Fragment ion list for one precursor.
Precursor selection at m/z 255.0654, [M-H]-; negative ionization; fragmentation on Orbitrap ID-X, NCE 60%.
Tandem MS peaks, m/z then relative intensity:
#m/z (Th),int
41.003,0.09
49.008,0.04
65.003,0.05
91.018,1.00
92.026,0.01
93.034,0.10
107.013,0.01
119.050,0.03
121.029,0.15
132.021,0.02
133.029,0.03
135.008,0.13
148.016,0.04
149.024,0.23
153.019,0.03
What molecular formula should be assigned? C15H12O4. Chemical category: Isoflavonoids / Isoflavans. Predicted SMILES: O=C1c2ccc(O)cc2OCC1c1ccc(O)cc1. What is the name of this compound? dihydrodaidzein.
